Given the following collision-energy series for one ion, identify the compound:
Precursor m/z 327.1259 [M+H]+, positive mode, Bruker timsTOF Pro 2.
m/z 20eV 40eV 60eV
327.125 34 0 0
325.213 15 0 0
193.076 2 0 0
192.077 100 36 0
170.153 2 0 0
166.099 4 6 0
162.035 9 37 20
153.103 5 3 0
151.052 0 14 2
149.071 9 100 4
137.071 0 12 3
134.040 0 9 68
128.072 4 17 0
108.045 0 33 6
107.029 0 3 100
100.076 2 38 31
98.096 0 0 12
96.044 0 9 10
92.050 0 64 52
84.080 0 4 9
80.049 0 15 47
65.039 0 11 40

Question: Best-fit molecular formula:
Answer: C17H15FN4O2
Question: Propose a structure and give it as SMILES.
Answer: c1nc2c(c(=O)n1C)CCN(C(=O)c1cc3cc(F)ccc3[nH]1)C2
